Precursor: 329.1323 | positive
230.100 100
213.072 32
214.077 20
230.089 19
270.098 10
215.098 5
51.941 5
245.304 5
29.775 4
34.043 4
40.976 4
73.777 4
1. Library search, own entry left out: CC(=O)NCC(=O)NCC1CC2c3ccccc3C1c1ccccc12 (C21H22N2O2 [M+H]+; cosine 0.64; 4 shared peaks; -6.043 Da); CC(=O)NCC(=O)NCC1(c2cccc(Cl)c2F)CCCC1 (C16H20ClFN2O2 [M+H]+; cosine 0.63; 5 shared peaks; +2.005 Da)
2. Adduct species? [M+H]+
3. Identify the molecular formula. C18H20N2O2S
4. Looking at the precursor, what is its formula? C18H21N2O2S+
5. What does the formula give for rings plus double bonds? 10
6. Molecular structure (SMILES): c1cccc2c1CC(N(Cc1cccs1)C(=O)CNC(C)=O)C2
7. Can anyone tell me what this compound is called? N-(2,3-dihydro-1H-inden-2-yl)-2-acetamido-N-[(thiophen-2-yl)methyl]acetamide
8. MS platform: Bruker timsTOF Pro 2
9. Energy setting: 20 eV
10. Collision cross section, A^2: 255.4
